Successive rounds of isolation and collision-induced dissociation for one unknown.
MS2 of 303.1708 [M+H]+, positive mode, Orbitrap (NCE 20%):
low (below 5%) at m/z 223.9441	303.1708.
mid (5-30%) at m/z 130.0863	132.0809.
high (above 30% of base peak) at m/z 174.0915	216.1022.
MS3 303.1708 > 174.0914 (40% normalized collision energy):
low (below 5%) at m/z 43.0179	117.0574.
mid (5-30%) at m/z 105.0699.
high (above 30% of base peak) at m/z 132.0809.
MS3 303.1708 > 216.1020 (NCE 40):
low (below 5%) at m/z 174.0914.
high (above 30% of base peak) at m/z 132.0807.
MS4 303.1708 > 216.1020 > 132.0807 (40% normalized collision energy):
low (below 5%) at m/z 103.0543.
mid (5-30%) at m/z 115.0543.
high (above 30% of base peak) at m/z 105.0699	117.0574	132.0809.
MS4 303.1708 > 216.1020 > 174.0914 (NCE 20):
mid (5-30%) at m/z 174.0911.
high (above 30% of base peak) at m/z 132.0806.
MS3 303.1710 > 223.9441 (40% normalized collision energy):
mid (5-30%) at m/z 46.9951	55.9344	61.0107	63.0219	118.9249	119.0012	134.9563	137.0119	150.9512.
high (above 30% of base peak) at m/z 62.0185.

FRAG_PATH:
C17H23N2O3+ -(C6H11NO2)-> C11H12NO+
C17H23N2O3+ -(C4H9NO)-> C13H14NO2+ -(C4H4O2)-> C9H10N+
C17H23N2O3+ -(C4H9NO)-> C13H14NO2+ -(C2H2O)-> C11H12NO+
1. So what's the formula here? C17H22N2O3
2. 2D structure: CC(=O)N1CCc2ccccc2C1CC(=O)N1CC(C)(O)C1
